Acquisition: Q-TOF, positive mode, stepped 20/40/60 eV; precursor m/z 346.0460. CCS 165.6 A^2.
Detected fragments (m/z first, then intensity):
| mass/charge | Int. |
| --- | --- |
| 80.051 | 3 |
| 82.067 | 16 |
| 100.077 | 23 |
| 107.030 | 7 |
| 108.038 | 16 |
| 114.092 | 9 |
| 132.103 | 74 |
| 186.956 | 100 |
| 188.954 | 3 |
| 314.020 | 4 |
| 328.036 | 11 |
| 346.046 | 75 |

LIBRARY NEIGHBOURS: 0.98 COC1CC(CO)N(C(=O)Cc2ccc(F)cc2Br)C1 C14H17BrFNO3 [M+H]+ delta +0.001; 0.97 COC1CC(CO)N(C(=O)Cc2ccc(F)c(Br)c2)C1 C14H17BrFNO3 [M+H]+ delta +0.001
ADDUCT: [M+H]+
FORMULA: C14H17BrFNO3
FRAGMENTS: 328.036 C14H16BrFNO2+, 186.956 C7H5BrF+, 132.103 C6H14NO2+, 114.092 C6H12NO+, 108.038 C7H5F+, 107.030 C7H4F+, 100.077 C5H10NO+, 82.067 C5H8N+
NEUTRAL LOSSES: H2O (water) to 328.036
GROUPS: amide; alcohol; methoxy; benzene ring; pyrrolidine; aryl fluoride; aryl bromide
SMILES: COC1CC(CO)N(C(=O)Cc2cc(F)ccc2Br)C1
NAME: 2-(2-bromo-5-fluorophenyl)-1-[(2S,4R)-2-(hydroxymethyl)-4-methoxypyrrolidin-1-yl]ethan-1-one
